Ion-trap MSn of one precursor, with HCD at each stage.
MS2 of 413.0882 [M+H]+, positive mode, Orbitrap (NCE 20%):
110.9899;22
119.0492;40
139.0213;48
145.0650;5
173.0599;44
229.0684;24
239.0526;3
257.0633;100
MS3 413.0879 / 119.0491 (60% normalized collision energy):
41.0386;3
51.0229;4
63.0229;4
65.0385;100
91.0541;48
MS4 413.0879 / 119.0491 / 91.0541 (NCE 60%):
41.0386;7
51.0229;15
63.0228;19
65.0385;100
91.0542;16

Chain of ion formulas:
C22H21O4S2+, minus C14H14O3S2 gives C8H7O+, minus CO gives C7H7+
FORMULA	C22H20O4S2
SMILES	Cc1ccc(C(=O)C(CC(=O)c2ccsc2)S(=O)(=O)c2ccc(C)cc2)cc1
